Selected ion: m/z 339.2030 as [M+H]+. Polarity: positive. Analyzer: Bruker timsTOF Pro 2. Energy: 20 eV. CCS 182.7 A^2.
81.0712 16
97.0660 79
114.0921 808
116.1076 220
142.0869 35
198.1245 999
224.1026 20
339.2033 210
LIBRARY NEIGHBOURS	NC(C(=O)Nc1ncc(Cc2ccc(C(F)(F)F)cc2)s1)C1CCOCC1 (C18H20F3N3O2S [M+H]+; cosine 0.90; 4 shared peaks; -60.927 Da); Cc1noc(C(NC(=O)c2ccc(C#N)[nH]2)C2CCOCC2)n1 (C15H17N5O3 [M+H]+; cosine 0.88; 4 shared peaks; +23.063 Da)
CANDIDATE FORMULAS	C16H26N4O4 (+0.9 ppm), C13H27FN4O5 (-2.4 ppm), C14H23FN8O (-6.4 ppm), C19H28ClFN2 (+9.5 ppm); 28 CHNOPSFCl formulas within 10 ppm
FORMULA	C16H26N4O4
FRAGMENTS	198.1245 C9H16N3O2+; 142.0869 C7H12NO2+; 116.1076 C6H14NO+; 114.0921 C6H12NO+; 97.0660 C6H9O+
NAME	1-[(3-methyl-1,2,4-oxadiazol-5-yl)(oxan-4-yl)methyl]-3-[(oxan-2-yl)methyl]urea
SMILES	Cc1noc(C(NC(=O)NCC2CCCCO2)C2CCOCC2)n1
